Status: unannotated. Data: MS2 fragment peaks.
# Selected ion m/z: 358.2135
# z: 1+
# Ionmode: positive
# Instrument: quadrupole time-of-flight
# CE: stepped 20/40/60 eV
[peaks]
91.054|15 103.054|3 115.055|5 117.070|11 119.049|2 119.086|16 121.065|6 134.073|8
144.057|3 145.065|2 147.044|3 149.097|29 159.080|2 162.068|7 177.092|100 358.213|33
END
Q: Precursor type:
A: [M+H]+
Q: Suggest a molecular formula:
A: C20H27N3O3
Q: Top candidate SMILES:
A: C(NC1CCOC1c1nccn1CC)c1cc(OC)cc2c1OC(C)C2
